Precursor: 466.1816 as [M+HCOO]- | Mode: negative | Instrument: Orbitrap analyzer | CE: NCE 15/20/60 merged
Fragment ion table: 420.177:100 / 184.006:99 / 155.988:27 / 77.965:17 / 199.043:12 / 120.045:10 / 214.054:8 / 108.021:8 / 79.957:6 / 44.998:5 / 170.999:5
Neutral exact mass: 421.1835
Ion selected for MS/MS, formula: C22H29FN3O5S-
For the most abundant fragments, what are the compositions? 420.177 C21H27FN3O3S-; 199.043 C9H11O3S-; 77.965 NO2S-
Fragment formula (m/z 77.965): NO2S-
Neutral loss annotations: CH2O2 (formic acid from the adduct) to 420.177
Give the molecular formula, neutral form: C21H28FN3O3S
Unsaturation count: 9
Present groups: tertiary amine; aniline nitrogen; sulfonamide; benzene ring; piperazine; aryl fluoride
Connectivity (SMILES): CCCOc1ccc(S(=O)(=O)NCCN2CCN(c3ccc(F)cc3)CC2)cc1
